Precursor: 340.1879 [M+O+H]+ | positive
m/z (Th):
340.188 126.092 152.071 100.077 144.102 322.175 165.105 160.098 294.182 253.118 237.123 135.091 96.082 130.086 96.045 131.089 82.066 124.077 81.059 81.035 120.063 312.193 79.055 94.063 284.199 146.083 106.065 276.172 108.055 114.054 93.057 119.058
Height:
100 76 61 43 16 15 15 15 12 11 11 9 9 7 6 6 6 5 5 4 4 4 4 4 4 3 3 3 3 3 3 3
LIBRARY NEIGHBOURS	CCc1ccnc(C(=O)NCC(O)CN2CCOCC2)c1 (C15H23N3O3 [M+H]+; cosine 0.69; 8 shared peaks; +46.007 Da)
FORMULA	C16H25N3O4
FRAGMENTS	322.175 C16H24N3O4+, 294.182 C15H24N3O3+, 253.118 C12H17N2O4+, 165.105 C9H13N2O+, 152.071 C8H10NO2+, 144.102 C7H14NO2+, 126.092 C7H12NO+, 100.077 C5H10NO+
DIAGNOSTIC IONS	100.077 = methylene-morpholinium
SMILES	Cc1ccc(N2CCN(CC(O)CN3CCOCC3)CC2=O)o1
INSTRUMENT	Bruker timsTOF Pro 2
COLLISION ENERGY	20/40/60 eV combined
